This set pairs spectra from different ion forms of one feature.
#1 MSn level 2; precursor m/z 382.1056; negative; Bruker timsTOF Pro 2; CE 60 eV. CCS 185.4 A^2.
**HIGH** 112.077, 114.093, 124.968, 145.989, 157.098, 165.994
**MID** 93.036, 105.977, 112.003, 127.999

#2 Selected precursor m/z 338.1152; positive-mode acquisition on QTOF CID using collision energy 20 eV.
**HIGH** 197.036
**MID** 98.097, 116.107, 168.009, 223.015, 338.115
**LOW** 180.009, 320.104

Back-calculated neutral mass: 337.1074 from 382.1056 as [M+HCOO]-, 337.1079 from 338.1152 as [M+H]+.
Empirical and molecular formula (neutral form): C13H18F3N3O2S
Peak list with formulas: from the [M+HCOO]- precursor, 165.994 C5H3F3NS-, 157.098 C7H13N2O2-, 114.093 C6H12NO-, 112.077 C6H10NO-
Tentative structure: O=C(NCCc1nc(C(F)(F)F)cs1)NC1CCCCC1O
